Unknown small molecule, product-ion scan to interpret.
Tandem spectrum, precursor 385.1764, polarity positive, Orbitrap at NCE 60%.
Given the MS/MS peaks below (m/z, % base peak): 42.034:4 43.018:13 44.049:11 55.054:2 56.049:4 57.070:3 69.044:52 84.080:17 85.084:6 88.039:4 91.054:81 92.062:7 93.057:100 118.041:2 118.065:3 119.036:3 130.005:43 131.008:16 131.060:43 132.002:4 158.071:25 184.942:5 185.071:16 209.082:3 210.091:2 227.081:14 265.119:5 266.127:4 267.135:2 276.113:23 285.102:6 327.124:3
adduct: [M+H]+
formula: C22H20N6O
smiles: Cc1nc(Nc2ccc(NC(=O)Cc3ccccc3)cc2)cc(-n2ccnc2)n1
